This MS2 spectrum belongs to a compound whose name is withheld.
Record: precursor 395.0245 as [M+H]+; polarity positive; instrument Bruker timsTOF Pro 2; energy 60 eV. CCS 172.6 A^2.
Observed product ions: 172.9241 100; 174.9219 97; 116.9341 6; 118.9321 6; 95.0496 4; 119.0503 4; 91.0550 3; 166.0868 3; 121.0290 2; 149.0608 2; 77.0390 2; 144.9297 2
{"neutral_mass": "394.0164", "precursor_ion": "C16H16BrN2O5+", "fragments": "172.9241 C5H2BrO2+; 119.0503 C8H7O+; 116.9341 C3H2Br+; 95.0496 C6H7O+", "diagnostic_ions": "77.0390 = phenyl", "formula": "C16H15BrN2O5", "rdbe": "10", "groups": "amide; benzene ring; furan; aryl bromide", "smiles": "O=C(CNC(=O)c1ccc(Br)o1)NCC1COc2ccccc2O1"}
